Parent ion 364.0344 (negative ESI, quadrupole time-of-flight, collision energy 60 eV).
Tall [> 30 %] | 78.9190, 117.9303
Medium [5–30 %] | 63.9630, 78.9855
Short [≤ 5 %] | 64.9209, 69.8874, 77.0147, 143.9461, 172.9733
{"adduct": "[M-H]-", "formula": "C12H20BrN3O3S", "smiles": "[nH]1nc(CC)c(Br)c1C(=O)N(CC)C(C)CS(C)(=O)=O"}
